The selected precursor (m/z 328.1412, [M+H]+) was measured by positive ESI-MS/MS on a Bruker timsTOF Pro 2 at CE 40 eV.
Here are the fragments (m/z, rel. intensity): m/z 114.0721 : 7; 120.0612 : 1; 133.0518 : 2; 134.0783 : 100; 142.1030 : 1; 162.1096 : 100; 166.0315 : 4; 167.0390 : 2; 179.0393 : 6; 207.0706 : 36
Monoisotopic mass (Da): 327.1329. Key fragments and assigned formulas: 207.0706 C9H11N4S+, 162.1096 C8H14F2N+, 134.0783 C6H10F2N+. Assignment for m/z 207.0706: C9H11N4S+. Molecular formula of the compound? C14H19F2N5S. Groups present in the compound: tertiary amine; thioether; piperidine; pyrazole; pyrimidine. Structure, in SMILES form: Cn1ncc2c(SCCCN3CCC(F)(F)CC3)ncnc21.
